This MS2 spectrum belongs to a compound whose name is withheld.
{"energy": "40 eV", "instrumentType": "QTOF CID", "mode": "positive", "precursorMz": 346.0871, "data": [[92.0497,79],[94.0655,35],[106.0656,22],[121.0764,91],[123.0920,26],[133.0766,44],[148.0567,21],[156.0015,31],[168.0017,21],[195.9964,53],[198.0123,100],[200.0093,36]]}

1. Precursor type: [M+H]+
2. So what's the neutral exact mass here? 345.0793
3. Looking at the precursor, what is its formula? C16H14ClFN5O+
4. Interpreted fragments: 123.0920 C7H11N2+; 121.0764 C7H9N2+; 106.0656 C7H8N+; 94.0655 C6H8N+; 92.0497 C6H6N+
5. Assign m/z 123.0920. C7H11N2+
6. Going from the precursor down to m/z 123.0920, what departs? C9H3ClFN3O
7. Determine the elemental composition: C16H13ClFN5O
8. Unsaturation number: 12
9. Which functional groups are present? amide; benzene ring; pyridine; aryl fluoride; aryl chloride
10. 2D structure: CN(Cc1ccccn1)C(=O)c1cn(-c2cccc(Cl)c2F)nn1
11. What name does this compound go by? 1-(3-chloro-2-fluorophenyl)-N-methyl-N-[(pyridin-2-yl)methyl]-1H-1,2,3-triazole-4-carboxamide
